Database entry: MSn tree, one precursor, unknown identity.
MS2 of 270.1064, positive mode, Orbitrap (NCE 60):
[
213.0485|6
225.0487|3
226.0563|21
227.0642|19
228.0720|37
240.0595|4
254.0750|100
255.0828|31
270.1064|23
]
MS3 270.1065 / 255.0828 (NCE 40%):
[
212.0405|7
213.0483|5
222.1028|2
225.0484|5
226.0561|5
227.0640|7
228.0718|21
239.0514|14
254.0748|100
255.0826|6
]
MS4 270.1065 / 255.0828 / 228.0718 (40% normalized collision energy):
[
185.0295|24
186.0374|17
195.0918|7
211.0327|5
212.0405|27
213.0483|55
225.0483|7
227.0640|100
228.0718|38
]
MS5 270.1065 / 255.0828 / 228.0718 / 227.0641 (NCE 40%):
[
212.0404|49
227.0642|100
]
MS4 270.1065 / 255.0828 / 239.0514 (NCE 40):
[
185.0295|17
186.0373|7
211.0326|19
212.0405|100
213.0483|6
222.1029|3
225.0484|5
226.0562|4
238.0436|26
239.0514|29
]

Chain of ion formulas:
C15H16N3S+, minus CH3 gives C14H13N3S+, minus CHN gives C13H12N2S+, minus H gives C13H11N2S+
C15H16N3S+, minus CH3 gives C14H13N3S+, minus CH4 gives C13H9N3S+
- What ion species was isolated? [M]+
- Which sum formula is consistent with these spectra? C15H16N3S+
- Resolved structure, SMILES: CNc1ccc2nc3ccc(=[N+](C)C)cc-3sc2c1
